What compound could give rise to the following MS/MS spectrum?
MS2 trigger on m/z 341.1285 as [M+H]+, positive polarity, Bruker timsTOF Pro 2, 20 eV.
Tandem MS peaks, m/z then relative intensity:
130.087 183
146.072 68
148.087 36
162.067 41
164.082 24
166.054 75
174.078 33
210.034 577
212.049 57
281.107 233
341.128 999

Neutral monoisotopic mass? 340.1205
The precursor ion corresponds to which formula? C14H21N4O4S+
Formula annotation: C14H20N4O4S
rdbe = 7
Proposed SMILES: c1nc2c(cc1S(=O)(=O)N(CCC)CC(=O)OC)c(C)nn2C
Compound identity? methyl 2-{N-propyl-1,3-dimethyl-1H-pyrazolo[3,4-b]pyridine-5-sulfonamido}acetate
